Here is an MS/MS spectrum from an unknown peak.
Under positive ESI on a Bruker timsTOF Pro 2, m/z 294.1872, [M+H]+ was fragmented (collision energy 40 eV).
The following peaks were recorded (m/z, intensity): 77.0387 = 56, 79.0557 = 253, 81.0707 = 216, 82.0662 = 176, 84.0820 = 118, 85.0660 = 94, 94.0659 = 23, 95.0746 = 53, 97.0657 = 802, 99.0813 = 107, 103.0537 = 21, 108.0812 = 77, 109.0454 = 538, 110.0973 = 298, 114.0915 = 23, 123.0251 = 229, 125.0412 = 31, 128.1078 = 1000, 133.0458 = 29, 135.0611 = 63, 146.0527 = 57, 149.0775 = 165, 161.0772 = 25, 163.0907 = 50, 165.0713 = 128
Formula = C17H24FNO2
Smiles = CC(NCC1CCOC1c1ccc(F)cc1)C1CCOC1
